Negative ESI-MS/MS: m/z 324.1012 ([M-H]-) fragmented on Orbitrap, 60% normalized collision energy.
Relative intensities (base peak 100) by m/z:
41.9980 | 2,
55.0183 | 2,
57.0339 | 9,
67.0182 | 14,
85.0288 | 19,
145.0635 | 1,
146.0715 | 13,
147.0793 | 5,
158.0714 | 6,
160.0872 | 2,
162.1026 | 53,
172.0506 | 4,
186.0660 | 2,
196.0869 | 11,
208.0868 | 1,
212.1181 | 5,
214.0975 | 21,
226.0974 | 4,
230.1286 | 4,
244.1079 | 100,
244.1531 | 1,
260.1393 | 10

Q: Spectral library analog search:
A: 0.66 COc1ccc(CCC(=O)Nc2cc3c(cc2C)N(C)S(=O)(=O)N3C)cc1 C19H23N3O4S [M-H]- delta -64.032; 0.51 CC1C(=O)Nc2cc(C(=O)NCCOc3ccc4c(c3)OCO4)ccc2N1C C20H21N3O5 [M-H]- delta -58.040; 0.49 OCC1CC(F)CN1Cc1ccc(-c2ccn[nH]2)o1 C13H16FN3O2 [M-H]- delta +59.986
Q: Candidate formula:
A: C14H19N3O4S
Q: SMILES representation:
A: Cc1cc2c(cc1NC(=O)C1CCOC1)N(C)S(=O)(=O)N2C
